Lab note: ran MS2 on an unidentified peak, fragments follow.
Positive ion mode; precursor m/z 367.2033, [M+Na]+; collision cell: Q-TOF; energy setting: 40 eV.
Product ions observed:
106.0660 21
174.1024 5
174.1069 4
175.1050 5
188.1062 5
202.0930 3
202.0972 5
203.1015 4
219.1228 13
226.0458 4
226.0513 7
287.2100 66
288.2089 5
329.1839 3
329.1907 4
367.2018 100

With [M+Na]+ as the ion type, we get M = 367.2033 - 22.9892 = 344.2141.
Mass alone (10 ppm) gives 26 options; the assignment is C17H32N2O3S, error +2.1 ppm, RDBE 3.
Product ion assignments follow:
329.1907 C16H29N2O3S+, loss of CH3Na
287.2100 C16H28N2NaO+, loss of CH4O2S
226.0513 C8H13NNaO3S+, loss of C9H19N
174.1024 C10H15NaO+, loss of C7H17N2O2S
106.0660 C7H8N+, loss of C10H24NNaO3S
Give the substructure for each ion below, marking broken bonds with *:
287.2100 *C1CCC(NC(=O)NCC2CCCCC2CC)CC1
226.0513 *C(=O)NC1CCC(S(C)(=O)=O)CC1
Solution: 3-[(2-ethylcyclohexyl)methyl]-1-[(1s,4s)-4-methanesulfonylcyclohexyl]urea (C17H32N2O3S), SMILES CCC1CCCCC1CNC(=O)NC1CCC(S(C)(=O)=O)CC1.
